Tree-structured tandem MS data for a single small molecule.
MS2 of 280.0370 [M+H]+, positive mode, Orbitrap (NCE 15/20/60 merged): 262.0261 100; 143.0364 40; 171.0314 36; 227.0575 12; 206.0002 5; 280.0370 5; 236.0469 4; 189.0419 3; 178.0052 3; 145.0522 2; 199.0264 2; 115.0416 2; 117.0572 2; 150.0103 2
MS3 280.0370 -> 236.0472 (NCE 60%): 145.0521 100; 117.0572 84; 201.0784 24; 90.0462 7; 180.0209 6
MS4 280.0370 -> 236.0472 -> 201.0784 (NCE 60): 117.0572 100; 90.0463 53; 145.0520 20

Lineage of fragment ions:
C13H11ClNO4+ -(CO2)-> C12H11ClNO2+ -(Cl)-> C12H11NO2+
What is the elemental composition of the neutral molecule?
C13H10ClNO4
Proposed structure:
O=C(O)c1c[nH]cc1-c1cc(Cl)c2c(c1)OCCO2
